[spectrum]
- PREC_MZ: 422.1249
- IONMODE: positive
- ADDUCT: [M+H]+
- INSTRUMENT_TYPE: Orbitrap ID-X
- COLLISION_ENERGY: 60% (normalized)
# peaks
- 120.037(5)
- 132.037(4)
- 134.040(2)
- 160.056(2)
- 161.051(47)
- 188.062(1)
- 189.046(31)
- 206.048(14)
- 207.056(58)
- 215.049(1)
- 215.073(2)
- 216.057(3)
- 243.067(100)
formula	C21H16FN5O4
smiles	O=C(Cn1ncn2nc(-c3ccc(F)cc3)cc2c1=O)Nc1ccc2c(c1)OCCO2
